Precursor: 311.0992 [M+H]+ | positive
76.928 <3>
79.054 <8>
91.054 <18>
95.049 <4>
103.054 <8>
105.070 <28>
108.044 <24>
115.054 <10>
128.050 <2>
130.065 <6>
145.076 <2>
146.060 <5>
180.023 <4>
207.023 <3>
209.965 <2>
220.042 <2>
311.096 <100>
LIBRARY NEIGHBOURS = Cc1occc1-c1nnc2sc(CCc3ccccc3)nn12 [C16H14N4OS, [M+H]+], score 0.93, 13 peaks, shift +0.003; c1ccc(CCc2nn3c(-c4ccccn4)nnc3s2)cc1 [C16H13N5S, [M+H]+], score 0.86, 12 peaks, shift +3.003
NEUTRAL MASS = 310.0929
FORMULA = C15H13F3N2O2
INSTRUMENT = Orbitrap ID-X
COLLISION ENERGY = merged NCE 20/45/60
